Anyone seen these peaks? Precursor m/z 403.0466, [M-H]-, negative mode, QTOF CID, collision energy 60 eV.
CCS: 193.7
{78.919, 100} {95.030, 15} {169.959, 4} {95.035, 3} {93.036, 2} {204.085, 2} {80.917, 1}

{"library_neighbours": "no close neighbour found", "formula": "C19H18BrFN2O2", "fragments": "95.030 C6H4F-; 78.919 Br-", "groups": "amide, benzene ring, piperidine, aryl fluoride, aryl bromide", "smiles": "O=C(Nc1cccc(Br)c1)C1CCN(C(=O)c2ccc(F)cc2)CC1"}
